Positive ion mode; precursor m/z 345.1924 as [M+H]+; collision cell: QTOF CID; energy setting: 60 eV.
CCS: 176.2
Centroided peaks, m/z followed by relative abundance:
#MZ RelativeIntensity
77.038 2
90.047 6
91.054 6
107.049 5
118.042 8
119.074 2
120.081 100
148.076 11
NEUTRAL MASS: 344.1848
PRECURSOR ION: C18H25N4O3+
FRAGMENTS: 148.076 C9H10NO+; 120.081 C8H10N+; 118.042 C6H4N3+; 91.054 C7H7+; 90.047 C7H6+
DIAGNOSTIC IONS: 91.054 = benzyl/tropylium; 77.038 = phenyl
FORMULA: C18H24N4O3
RDBE: 9
GROUPS: amide, urea, benzene ring
SMILES: CNC(=O)c1ccc(CN(C(=O)CNC(=O)NC2CC2)C2CC2)cc1
